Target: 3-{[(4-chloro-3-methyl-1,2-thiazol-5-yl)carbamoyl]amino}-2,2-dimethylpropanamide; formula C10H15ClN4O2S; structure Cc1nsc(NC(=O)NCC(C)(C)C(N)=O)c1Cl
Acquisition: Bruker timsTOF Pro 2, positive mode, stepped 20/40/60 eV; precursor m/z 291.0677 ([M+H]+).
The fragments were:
m/z	Intensity	ion
72.082	6	C4H10N+
78.011	2
89.975	12
98.061	3	C5H8NO+
100.076	34	C5H10NO+
105.952	3
117.103	32	C5H13N2O+
133.947	4
148.994	13	C4H6ClN2S+
174.973	100	C5H4ClN2OS+
274.042	5	C10H13ClN3O2S+
291.068	10	C10H16ClN4O2S+
